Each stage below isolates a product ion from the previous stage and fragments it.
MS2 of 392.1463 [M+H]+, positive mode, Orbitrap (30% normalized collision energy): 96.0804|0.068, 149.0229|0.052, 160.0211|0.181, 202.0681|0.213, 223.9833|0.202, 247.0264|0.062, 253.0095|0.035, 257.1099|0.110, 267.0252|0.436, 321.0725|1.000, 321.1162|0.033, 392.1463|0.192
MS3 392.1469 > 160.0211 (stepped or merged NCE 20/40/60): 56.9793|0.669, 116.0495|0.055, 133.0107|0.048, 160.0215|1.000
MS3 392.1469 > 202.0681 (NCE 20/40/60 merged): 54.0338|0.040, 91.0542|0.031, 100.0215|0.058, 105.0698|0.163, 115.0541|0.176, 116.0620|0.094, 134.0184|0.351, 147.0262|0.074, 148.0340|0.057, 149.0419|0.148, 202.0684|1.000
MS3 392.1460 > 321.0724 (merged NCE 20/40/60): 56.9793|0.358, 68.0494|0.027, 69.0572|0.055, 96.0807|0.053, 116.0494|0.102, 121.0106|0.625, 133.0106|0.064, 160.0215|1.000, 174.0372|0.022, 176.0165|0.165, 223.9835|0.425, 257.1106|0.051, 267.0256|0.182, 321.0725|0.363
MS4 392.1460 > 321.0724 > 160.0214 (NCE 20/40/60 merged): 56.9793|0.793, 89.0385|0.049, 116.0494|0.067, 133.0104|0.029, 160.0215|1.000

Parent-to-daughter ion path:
C19H26N3O2S2+ -(C4H9N)-> C15H17N2O2S2+ -(C6H11NO2S)-> C9H6NS+
FORMULA	C19H25N3O2S2
SMILES	O=S(=O)(c1cnc(-c2ccccc2)s1)N1CCCC(N2CCCC2)CC1
